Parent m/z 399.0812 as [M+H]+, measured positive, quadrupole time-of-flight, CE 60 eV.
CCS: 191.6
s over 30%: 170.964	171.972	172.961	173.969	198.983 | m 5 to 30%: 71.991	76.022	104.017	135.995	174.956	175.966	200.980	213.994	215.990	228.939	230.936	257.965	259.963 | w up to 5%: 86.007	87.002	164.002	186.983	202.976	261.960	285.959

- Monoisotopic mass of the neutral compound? 398.0735
- State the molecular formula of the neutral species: C17H20Cl2N4OS
- What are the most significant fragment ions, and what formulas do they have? 257.965 C9H6Cl2N3S+, 228.939 C8H3Cl2N2S+, 213.994 C8H6Cl2N3+
- Which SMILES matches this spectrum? CNC(=O)CSc1nnc(-c2ccc(Cl)cc2Cl)n1C1CCCCC1
